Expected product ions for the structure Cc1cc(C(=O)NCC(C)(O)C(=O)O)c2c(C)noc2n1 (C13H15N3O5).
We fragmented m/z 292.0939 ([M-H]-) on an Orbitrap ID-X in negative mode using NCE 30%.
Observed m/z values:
over 30%: 41.9981 [CNO-], 98.0242 [C4H4NO2-], 190.0616 [C9H8N3O2-], 246.0877 [C12H12N3O3-], 292.0934 [C13H14N3O5-]
5 to 30%: 70.0293 [C3H4NO-], 106.0294, 147.0558 [C8H7N2O-], 175.0507 [C9H7N2O2-], 191.0456, 219.0769 [C11H11N2O3-], 230.0928 [C12H12N3O2-], 274.0827 [C13H12N3O4-]
up to 5%: 87.0082 [C3H3O3-], 204.0771 [C10H10N3O2-]
